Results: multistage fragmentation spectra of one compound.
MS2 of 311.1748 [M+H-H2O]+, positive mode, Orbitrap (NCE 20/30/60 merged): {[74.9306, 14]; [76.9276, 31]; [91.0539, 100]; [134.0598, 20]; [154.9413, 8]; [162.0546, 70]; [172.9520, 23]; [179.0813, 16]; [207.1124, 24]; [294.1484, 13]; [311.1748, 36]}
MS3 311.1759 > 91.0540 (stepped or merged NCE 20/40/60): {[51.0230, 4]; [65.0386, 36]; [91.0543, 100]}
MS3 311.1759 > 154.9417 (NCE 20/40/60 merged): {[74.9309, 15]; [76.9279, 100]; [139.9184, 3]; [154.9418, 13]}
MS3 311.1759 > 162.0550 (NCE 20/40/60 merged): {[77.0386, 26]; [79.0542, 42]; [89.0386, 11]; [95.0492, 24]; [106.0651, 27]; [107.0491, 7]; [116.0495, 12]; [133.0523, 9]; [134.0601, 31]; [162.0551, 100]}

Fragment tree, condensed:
C19H23N2O2+ -(C12H16N2O2)-> C7H7+
C19H23N2O2+ -(C10H15N)-> C9H8NO2+
- Candidate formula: C19H24N2O3
- What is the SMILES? CC(CCc1ccccc1)NCC(O)c1ccc(O)c(C(N)=O)c1
- What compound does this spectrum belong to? labetalol
